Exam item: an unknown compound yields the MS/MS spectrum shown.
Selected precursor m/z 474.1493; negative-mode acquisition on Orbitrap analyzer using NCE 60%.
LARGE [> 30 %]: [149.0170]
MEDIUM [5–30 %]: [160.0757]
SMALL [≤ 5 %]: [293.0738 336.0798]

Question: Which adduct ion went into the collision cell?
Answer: [M-H]-
Question: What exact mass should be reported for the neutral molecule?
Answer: 475.1566
Question: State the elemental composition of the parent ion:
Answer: C26H24N3O4S-
Question: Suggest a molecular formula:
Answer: C26H25N3O4S
Question: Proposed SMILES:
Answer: COc1ccc(C2C(C(=O)Nc3nc4ccccc4s3)=C(C)NC3=C2C(=O)CCC3)c(OC)c1
Question: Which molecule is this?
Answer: N-(1,3-BENZOTHIAZOL-2-YL)-4-(2,4-DIMETHOXYPHENYL)-2-METHYL-5-OXO-1,4,5,6,7,8-HEXAHYDROQUINOLINE-3-CARBOXAMIDE
